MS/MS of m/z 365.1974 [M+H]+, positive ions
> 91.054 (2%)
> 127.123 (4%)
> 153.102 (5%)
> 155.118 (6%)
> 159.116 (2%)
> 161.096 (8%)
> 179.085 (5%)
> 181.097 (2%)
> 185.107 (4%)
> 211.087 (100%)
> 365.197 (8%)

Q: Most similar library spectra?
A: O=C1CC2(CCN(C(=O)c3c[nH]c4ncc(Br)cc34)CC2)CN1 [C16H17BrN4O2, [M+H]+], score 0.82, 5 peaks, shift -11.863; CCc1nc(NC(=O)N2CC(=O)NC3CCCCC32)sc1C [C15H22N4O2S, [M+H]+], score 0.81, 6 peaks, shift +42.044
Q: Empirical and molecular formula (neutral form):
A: C21H24N4O2
Q: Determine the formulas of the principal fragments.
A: 211.087 C13H11N2O+; 185.107 C12H13N2+; 155.118 C8H15N2O+; 153.102 C8H13N2O+; 127.123 C7H15N2+
Q: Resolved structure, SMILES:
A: Cc1nc(NC(=O)N2CC(=O)NC3CCCCC32)ccc1-c1ccccc1
Q: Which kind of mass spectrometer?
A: Orbitrap ID-X
Q: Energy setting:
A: 30% (normalized)
